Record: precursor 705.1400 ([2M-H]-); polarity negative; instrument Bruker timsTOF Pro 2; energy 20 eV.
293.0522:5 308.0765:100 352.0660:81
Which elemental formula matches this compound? C16H16FNO5S
Compound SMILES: COc1ccc(CC(=O)O)cc1S(=O)(=O)Nc1cc(C)ccc1F
